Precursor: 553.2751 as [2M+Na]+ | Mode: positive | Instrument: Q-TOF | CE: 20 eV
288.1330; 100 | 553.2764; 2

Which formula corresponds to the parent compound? C13H19N3O3
Any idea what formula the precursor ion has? C26H38N6NaO6+
Fragment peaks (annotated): 288.1330 C13H19N3NaO3+
